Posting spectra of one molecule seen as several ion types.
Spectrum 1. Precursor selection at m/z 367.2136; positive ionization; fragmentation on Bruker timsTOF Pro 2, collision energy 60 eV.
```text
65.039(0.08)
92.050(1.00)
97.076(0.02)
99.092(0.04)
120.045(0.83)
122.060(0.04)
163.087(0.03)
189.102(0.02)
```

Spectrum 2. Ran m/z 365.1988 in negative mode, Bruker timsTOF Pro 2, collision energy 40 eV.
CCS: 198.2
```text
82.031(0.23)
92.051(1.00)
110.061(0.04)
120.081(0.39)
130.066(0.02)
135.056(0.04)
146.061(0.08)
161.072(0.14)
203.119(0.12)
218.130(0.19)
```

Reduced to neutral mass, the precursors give 366.2063 from 367.2136 as [M+H]+; 366.2061 from 365.1988 as [M-H]-.
{"formula": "C21H26N4O2", "fragments": "from the [M+H]+ precursor, 122.060 C7H8NO+, 120.045 C7H6NO+, 99.092 C5H11N2+, 92.050 C6H6N+, 65.039 C5H5+", "smiles": "c1(NC(=O)CN2CCN(C(=O)c3ccc(C)nc3)CC2)c(C)cccc1C"}
